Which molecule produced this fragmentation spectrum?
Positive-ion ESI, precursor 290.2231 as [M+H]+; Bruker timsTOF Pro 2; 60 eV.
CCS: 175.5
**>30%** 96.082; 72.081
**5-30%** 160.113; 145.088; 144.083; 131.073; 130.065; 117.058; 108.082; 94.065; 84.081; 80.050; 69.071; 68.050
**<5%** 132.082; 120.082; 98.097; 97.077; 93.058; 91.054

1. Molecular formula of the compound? C17H27N3O
2. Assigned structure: CCCNC(=O)CN1CCC(Nc2ccc(C)cc2)CC1
